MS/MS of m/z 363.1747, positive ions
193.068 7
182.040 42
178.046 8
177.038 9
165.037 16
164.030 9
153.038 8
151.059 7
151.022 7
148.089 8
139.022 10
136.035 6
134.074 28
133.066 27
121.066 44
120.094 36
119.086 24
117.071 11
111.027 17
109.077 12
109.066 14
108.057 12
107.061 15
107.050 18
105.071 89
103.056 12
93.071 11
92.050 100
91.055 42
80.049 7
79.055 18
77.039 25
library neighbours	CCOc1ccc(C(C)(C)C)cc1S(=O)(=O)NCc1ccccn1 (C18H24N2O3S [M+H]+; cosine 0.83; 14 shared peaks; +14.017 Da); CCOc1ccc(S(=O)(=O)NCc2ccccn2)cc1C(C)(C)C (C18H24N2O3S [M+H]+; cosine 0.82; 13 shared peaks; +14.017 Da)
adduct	[M+H]+
neutral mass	362.1664
formula	C19H26N2O3S
diagnostic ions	91.055 = benzyl/tropylium; 77.039 = phenyl
rdbe	8
groups	sulfonamide; benzene ring; pyridine
smiles	CCCOc1cc(C)c(C(C)C)cc1S(=O)(=O)NCc1ccccn1
instrument	Bruker timsTOF Pro 2
collision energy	60 eV
ccs	193.5
